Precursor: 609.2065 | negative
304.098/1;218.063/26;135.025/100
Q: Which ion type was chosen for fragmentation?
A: [2M-H]-
Q: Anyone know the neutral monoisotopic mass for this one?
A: 305.1063
Q: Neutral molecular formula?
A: C16H16FNO4
Q: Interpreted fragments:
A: 218.063 C12H9FNO2-, 135.025 C8H4FO-
Q: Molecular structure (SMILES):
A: CC(CN(C(=O)c1cc2cc(F)ccc2o1)C1CC1)C(=O)O
Q: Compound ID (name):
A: 3-[N-cyclopropyl-1-(5-fluoro-1-benzofuran-2-yl)formamido]-2-methylpropanoic acid
Q: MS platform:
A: Bruker timsTOF Pro 2
Q: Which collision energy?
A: 60 eV
Q: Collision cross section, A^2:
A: 231.3
